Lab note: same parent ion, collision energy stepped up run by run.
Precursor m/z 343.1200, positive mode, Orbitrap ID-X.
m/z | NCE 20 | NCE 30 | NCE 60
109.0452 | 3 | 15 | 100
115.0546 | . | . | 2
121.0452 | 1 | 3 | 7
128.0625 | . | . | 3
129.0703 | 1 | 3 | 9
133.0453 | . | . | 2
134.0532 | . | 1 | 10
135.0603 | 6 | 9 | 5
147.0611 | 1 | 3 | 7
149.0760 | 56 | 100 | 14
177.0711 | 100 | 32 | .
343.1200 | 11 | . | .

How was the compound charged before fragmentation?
[M+H]+
Major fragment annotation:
149.0760 C10H10F+; 109.0452 C7H6F+
Elemental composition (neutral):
C17H15FN4O3
Annotated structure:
C(c1ccc(F)cc1)C1(c2nc(-c3cn(C)c(=O)[nH]c3=O)no2)CC1
